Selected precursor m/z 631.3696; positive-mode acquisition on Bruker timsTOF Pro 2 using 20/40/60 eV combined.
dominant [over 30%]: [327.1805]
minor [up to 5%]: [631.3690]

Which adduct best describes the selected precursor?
[2M+Na]+
What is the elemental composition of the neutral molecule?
C16H24N4O2
